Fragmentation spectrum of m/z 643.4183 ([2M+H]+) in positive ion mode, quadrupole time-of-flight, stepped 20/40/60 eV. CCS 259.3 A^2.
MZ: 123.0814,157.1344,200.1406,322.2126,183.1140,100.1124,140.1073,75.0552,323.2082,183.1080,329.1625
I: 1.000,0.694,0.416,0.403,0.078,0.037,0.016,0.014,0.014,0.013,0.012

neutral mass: 321.2052
precursor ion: C34H55N6O6+
fragments: 200.1406 C9H18N3O2+, 157.1344 C8H17N2O+, 123.0814 C8H11O+
formula: C17H27N3O3
groups: amide, urea, furan
smiles: Cc1cc(C(C)NC(=O)NCC(=O)NC2CCCCC2)c(C)o1
